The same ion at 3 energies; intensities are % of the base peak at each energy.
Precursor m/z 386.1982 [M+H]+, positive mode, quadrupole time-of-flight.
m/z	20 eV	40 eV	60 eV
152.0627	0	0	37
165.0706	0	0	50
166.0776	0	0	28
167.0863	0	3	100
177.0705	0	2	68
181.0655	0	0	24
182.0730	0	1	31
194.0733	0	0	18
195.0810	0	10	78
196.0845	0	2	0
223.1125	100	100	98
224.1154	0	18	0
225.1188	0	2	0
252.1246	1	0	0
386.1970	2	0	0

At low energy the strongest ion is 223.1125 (C16H15O+), but at high energy 167.0863 (C13H11+) outgrows it.
Major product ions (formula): 223.1125 C16H15O+; 195.0810 C14H11O+; 181.0655 C13H9O+; 177.0705 C14H9+; 167.0863 C13H11+; 166.0776 C13H10+; 165.0706 C13H9+; 152.0627 C12H8+. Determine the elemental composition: C23H23N5O. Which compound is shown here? N-[(3,4-dihydro-2H-1-benzopyran-6-yl)(phenyl)methyl]-9-ethyl-9H-purin-6-amine. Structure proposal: c1(NC(c2ccccc2)c2ccc3c(c2)CCCO3)ncnc2c1ncn2CC.
